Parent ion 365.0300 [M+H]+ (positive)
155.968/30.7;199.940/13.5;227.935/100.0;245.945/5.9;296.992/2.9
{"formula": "C15H13ClN4OS2", "fragments": "227.935 C8H3ClNOS2+, 199.940 C7H3ClNS2+", "smiles": "O=C(c1csc(-c2ccc(Cl)s2)n1)N1CCC(n2cccn2)C1", "name": "2-(5-chlorothiophen-2-yl)-4-[3-(1H-pyrazol-1-yl)pyrrolidine-1-carbonyl]-1,3-thiazole", "instrument": "Bruker timsTOF Pro 2", "collision_energy": "40 eV", "ccs": "179.6"}
